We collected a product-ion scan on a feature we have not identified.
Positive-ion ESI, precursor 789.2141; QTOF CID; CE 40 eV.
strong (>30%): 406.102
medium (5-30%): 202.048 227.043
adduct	[2M+Na]+
neutral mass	383.1117
precursor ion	C38H34N6NaO12+
fragments	406.102 C19H17N3NaO6+, 227.043 C10H8N2NaO3+, 202.048 C9H9NNaO3+
formula	C19H17N3O6
rdbe	13
groups	amide, methoxy, benzene ring
smiles	COc1ccc(-c2nonc2NC(=O)C2COc3ccccc3O2)cc1OC
